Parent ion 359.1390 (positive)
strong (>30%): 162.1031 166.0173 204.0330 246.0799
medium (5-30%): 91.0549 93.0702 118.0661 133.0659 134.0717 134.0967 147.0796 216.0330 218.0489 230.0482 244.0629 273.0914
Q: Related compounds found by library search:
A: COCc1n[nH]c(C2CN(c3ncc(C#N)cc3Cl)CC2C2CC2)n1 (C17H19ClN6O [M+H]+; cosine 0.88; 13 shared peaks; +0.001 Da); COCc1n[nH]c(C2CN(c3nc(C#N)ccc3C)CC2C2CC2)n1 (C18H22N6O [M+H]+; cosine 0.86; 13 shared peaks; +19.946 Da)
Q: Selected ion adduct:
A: [M+H]+
Q: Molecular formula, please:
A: C17H19ClN6O
Q: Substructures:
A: methoxy, nitrile, pyridine, pyrrolidine, aryl chloride
Q: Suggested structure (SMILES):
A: COCc1n[nH]c(C2CN(c3ccc(Cl)c(C#N)n3)CC2C2CC2)n1
Q: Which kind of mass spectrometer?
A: Bruker timsTOF Pro 2
Q: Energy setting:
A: 40 eV
Q: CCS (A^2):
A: 181.1
